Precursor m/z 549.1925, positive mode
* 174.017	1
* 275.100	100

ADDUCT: [2M+H]+
FORMULA: C12H13F3N2O2
INSTRUMENT: Bruker timsTOF Pro 2
COLLISION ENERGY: 20 eV
CCS: 210.7
